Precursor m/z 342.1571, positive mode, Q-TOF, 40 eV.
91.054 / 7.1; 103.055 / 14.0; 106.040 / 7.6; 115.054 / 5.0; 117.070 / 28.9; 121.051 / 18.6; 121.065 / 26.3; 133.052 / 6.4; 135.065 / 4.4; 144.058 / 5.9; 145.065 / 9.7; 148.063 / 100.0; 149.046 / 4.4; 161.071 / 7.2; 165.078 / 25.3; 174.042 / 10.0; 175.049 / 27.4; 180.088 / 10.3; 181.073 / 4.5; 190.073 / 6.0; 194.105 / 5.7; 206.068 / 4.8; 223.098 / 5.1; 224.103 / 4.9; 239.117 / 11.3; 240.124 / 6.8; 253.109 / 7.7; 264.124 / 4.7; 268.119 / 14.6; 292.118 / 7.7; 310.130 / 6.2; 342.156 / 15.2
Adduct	[M+H]+
Formula	C17H19N5O3
Diagnostic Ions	91.054 = benzyl/tropylium
Rdbe	11
Smiles	COCc1ncc(-c2noc(CC(O)Cc3ccccc3)n2)c(N)n1
